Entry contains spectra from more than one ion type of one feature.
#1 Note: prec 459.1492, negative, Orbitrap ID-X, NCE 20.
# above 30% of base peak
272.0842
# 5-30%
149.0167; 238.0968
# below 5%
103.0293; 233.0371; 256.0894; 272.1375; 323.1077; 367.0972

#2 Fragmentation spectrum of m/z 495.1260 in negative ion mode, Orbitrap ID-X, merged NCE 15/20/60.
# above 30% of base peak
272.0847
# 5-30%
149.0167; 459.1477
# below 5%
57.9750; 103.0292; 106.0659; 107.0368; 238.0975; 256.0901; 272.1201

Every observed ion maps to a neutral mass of 460.1565 from 459.1492 as [M-H]-; 460.1566 from 495.1260 as [M+Cl]-.
- Best-fit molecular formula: C25H24N4O3S
- In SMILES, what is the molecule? c1cnccc1CN1C(=S)N(c2ccc(OC)cc2)C(=O)C1CC(=O)Nc1cccc(C)c1
